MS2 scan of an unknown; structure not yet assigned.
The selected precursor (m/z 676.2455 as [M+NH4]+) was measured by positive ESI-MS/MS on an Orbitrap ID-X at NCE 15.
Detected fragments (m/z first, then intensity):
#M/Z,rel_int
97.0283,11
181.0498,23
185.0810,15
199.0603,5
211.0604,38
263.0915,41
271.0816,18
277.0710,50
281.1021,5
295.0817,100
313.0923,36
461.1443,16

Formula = C29H38O17
Class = Phenylpropanoids and polyketides > Tannins > Hydrolyzable tannins
Smiles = COc1cc(C(=O)OCC2(O)COC(OCC3OC(Oc4c(OC)cc(CO)cc4OC)C(O)C(O)C3O)C2O)cc(OC)c1O
